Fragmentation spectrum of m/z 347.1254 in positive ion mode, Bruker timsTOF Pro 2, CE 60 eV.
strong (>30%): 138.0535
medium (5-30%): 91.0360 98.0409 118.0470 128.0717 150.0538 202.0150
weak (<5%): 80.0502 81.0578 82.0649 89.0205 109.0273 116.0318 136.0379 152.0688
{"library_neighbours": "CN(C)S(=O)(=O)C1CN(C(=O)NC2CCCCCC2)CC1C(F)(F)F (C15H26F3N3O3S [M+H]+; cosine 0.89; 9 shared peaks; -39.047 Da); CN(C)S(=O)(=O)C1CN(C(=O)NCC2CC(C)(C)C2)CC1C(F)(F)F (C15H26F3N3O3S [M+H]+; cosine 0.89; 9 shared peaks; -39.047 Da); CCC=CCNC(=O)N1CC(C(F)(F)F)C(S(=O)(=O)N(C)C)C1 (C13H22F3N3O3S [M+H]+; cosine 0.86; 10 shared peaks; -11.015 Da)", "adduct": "[M+H]+", "neutral_mass": "346.1174", "formula": "C12H21F3N2O4S", "fragments": "202.0150 C5H7F3NO2S+, 138.0535 C5H7F3N+, 128.0717 C6H10NO2+, 118.0470 C5H6F2N+, 91.0360 C4H5F2+", "smiles": "CC(C)OCC(=O)N1CC(C(F)(F)F)C(S(=O)(=O)N(C)C)C1"}
